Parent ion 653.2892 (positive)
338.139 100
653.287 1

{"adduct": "[2M+Na]+", "neutral_mass": "315.1495", "formula": "C16H18FN5O", "instrument": "Bruker timsTOF Pro 2", "collision_energy": "20 eV", "ccs": "255.1"}
